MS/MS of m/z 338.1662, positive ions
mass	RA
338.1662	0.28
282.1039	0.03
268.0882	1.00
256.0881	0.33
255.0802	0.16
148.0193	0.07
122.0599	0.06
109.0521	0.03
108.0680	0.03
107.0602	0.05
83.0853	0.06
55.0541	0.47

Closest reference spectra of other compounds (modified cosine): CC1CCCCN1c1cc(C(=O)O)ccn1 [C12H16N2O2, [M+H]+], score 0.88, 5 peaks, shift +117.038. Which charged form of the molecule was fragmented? [M+H]+. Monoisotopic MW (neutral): 337.1590. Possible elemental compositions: C12H21F6N3O (+0.1 ppm), C20H20FN3O (-0.3 ppm), C12H22ClF2N7 (-1.2 ppm), C22H24ClN (-2.4 ppm), C15H23N5O2S (+5.0 ppm); 20 CHNOPSFCl formulas within 5 ppm. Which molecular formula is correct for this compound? C20H20FN3O. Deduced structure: CC1CCCCN1c1ccc(NC(=O)c2ccc(C#N)cc2F)cc1. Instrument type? Orbitrap ID-X. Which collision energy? 45% (normalized).
